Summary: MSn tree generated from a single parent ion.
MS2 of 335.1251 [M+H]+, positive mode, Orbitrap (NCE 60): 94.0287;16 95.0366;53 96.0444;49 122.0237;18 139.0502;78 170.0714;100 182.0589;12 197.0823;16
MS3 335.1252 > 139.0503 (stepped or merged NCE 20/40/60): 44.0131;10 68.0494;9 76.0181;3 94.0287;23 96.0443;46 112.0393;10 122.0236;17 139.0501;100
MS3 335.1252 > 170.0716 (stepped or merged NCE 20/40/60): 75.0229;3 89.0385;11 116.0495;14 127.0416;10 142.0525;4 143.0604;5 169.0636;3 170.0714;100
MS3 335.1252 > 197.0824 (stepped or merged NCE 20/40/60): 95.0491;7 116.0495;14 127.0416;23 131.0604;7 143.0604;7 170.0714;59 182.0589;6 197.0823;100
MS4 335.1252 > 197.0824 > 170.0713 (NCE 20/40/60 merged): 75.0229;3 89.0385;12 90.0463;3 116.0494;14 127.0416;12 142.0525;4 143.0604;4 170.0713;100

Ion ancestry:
C17H15N6O2+ -(C11H8N4)-> C6H7N2O2+
C17H15N6O2+ -(C6H6N2O2)-> C11H9N4+ -(CHN)-> C10H8N3+
Q: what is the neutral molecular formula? C17H14N6O2
Molecular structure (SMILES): Cn1nc(-c2ccccc2)c2c(NC(=O)c3cncc(O)c3)[nH]nc21
